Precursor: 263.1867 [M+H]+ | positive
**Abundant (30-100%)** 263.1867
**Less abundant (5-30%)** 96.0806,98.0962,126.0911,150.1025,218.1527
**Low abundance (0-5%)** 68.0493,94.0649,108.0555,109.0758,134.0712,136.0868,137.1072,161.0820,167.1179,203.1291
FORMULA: C14H22N4O
PRECURSOR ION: C14H23N4O+
FRAGMENTS: 150.1025 C8H12N3+; 126.0911 C7H12NO+; 96.0806 C6H10N+
SMILES: CC1CN(C2COC2)CC(C)N1c1ccc(N)nc1
INSTRUMENT: Orbitrap ID-X, MSn scans merged into one pseudo-MS2
COLLISION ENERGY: NCE 20/40/45/60 merged
